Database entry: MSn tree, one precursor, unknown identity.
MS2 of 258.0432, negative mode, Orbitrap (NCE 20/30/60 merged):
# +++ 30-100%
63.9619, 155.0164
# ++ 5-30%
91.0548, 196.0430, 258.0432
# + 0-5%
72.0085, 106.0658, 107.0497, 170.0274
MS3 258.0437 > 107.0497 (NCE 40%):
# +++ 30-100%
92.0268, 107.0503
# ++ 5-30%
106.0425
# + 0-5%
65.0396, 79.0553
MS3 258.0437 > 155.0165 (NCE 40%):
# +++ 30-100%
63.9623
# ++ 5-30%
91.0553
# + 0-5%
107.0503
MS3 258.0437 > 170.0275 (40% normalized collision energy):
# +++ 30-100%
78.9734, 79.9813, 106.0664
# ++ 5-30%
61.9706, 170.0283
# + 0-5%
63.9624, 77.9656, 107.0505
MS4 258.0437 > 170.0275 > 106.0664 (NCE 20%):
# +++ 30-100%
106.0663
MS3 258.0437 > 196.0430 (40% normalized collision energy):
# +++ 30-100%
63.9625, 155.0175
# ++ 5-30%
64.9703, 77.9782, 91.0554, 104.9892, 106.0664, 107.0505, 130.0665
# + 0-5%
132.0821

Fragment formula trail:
C10H12NO5S- -(C3H5NO3)-> C7H7O2S-
C10H12NO5S- -(C3H4O3)-> C7H8NO2S-
C10H12NO5S- -(CH2O3)-> C9H10NO2S-
ADDUCT: [M-H]-
FORMULA: C10H13NO5S
SMILES: Cc1cccc(S(=O)(=O)NC(CO)C(=O)O)c1
